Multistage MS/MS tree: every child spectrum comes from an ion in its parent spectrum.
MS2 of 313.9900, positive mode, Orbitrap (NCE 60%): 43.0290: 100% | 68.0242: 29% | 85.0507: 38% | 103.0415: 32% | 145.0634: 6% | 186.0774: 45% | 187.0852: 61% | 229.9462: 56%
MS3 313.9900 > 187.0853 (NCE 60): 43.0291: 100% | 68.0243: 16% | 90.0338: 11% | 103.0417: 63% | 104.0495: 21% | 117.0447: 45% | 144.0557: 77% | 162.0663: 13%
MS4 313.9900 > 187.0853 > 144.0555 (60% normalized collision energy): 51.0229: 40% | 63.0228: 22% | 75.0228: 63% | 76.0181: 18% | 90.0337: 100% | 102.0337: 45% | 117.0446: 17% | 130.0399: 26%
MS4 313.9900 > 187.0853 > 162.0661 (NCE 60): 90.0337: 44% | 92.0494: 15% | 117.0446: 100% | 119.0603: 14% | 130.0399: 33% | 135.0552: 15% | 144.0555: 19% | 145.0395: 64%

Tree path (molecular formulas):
C9H9IN5+ -(I)-> C9H9N5+ -(CH3N2)-> C8H6N3+
Question: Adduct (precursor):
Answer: [M+H]+
Question: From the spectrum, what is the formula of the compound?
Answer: C9H8IN5
Question: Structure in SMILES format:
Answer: c1cc(-c2nc(N)nc(N)n2)ccc1I
